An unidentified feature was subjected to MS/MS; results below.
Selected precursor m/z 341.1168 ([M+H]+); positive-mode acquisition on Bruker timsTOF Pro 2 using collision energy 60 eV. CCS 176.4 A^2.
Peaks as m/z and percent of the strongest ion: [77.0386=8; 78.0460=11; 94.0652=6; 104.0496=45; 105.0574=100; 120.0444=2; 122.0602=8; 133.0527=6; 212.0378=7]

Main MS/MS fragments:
105.0574 C7H7N+; 104.0496 C7H6N+; 78.0460 C6H6+
Formula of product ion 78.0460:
C6H6+
Which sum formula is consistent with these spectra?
C15H20N2O5S
Unsaturation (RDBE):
7
Functional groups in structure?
carboxylic acid, amide, aniline nitrogen, sulfonamide, benzene ring, piperidine
Molecule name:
1-(3-methanesulfonamido-4-methylbenzoyl)piperidine-3-carboxylic acid
Translate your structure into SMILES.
Cc1ccc(C(=O)N2CCCC(C(=O)O)C2)cc1NS(C)(=O)=O
